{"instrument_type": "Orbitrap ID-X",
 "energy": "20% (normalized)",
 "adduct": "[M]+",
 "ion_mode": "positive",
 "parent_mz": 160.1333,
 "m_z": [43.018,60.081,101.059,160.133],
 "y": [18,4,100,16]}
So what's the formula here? C8H18NO2+
Tentative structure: CC(=O)OC(C)C[N+](C)(C)C
Proper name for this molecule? CAS-62-51-1
